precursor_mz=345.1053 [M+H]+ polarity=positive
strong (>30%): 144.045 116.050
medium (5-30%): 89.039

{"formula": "C18H14F2N2O3", "rdbe": "12", "smiles": "COC(=O)C(NC(=O)c1cccc2[nH]ccc12)c1ccc(F)cc1F", "instrument": "Bruker timsTOF Pro 2", "collision_energy": "stepped 20/40/60 eV", "ccs": "176.2"}
